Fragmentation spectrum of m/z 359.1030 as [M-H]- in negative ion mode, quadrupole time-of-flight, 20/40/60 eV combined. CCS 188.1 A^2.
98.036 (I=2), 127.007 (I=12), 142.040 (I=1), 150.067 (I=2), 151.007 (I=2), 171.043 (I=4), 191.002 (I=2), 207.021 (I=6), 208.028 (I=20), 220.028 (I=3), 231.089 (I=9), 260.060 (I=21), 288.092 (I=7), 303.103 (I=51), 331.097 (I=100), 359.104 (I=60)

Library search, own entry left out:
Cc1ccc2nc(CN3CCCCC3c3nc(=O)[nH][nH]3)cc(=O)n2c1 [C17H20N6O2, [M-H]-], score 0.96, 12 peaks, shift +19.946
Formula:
C16H17ClN6O2
What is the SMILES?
C1CCCN(Cc2cc(=O)n3cc(Cl)ccc3n2)C1c1nc(=O)[nH][nH]1
